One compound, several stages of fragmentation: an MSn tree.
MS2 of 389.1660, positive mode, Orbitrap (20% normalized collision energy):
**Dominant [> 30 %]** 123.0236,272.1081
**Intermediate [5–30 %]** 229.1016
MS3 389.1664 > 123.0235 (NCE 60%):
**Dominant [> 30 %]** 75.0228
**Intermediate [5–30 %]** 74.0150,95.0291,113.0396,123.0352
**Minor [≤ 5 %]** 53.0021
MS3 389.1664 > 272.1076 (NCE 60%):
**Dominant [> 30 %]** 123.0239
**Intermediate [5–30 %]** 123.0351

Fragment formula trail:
C24H22FN2O2+ -(C17H18N2O)-> C7H4FO+
C24H22FN2O2+ -(C8H7N)-> C16H15FNO2+
1. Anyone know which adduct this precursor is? [M+H]+
2. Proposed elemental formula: C24H21FN2O2
3. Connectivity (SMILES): COc1ccc(C(CNC(=O)c2ccccc2F)c2c[nH]c3ccccc23)cc1
4. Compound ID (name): 2-fluoro-N-[2-(1H-indol-3-yl)-2-(4-methoxyphenyl)ethyl]benzamide
